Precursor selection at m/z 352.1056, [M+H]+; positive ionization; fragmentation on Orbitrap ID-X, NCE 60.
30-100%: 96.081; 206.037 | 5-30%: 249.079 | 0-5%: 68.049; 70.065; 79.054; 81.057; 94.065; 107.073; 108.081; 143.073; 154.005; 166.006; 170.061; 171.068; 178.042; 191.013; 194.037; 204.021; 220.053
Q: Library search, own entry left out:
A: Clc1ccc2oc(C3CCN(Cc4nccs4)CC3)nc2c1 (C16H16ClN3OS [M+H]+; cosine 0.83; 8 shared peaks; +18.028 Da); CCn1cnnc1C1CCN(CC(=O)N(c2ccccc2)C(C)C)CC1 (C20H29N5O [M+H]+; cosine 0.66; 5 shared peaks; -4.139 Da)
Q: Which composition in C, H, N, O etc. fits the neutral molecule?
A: C16H18ClN3O4
Q: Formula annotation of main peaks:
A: 249.079 C13H14ClN2O+, 206.037 C11H9ClNO+, 96.081 C6H10N+
Q: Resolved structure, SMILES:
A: O=C(O)CNC(=O)CN1CCC(c2nc3cc(Cl)ccc3o2)CC1
